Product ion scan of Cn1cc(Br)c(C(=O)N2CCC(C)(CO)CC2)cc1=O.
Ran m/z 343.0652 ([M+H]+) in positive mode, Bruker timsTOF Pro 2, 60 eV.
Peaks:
{"peaks": [[78.034, 15], [79.042, 25], [80.050, 17], [81.058, 12], [108.045, 9], [109.053, 22], [116.934, 14], [130.950, 7], [144.929, 11], [144.953, 4], [155.945, 25], [157.961, 38], [172.948, 6], [185.956, 30], [186.964, 14], [187.972, 100], [203.966, 2], [213.950, 12], [215.966, 4]]}
